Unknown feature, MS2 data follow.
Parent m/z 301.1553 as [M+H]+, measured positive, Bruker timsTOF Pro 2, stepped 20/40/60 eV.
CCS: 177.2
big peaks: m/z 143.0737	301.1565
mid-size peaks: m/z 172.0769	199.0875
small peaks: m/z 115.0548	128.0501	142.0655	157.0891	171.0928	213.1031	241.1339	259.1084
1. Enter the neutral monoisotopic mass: 300.1474
2. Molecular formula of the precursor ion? C17H21N2O3+
3. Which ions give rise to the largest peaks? 241.1339 C15H17N2O+; 213.1031 C13H13N2O+; 199.0875 C12H11N2O+; 172.0769 C11H10NO+; 143.0737 C10H9N+; 142.0655 C10H8N+; 128.0501 C9H6N+
4. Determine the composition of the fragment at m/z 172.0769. C11H10NO+
5. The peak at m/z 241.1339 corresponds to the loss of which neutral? C2H4O2
6. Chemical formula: C17H20N2O3
7. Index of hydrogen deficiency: 9
8. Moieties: ester, amide, methoxy, benzene ring, pyridine
9. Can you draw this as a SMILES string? CCCN(CC(=O)OC)C(=O)c1ccc2nc(C)ccc2c1
10. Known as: methyl 2-[1-(2-methylquinolin-6-yl)-N-propylformamido]acetate
